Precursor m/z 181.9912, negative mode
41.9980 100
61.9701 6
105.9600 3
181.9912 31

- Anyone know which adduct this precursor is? [M-H]-
- Neutral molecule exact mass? 182.9990
- Possible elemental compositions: C5H7F2NS2 (-1.8 ppm), C7H5NO3S (-2.9 ppm), C4H3F2NO5 (+3.0 ppm)
- Write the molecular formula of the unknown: C7H5NO3S
- How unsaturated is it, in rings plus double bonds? 6
- Chemical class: Organoheterocyclic compounds / Benzothiazoles
- Which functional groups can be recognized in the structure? lactam; sulfonamide; benzene ring
- Output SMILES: c1cccc2c1S(=O)(=O)NC2=O
- Chemical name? saccharin
- MS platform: Orbitrap ID-X
- Which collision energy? NCE 45
